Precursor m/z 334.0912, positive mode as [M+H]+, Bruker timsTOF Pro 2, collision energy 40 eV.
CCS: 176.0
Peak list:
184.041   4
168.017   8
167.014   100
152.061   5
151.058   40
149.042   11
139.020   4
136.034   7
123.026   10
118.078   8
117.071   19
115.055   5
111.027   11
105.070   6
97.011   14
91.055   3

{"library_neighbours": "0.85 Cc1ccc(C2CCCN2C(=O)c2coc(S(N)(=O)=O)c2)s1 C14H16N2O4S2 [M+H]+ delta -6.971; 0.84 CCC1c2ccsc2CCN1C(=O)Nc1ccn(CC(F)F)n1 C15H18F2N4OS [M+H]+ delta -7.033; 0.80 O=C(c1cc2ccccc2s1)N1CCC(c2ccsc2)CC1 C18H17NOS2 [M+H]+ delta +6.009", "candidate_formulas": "C17H16FNO3S (+1.3 ppm), C11H25Cl2N3S2 (-8.3 ppm), C10H17ClN7O2P (-9.2 ppm); 75 CHNOPSFCl formulas within 10 ppm", "formula": "C17H16FNO3S", "fragments": "167.014 C8H4FO3+; 151.058 C9H11S+; 97.011 C5H5S+", "smiles": "CCC1c2ccsc2CCN1C(=O)c1ccc(C(=O)O)cc1F"}
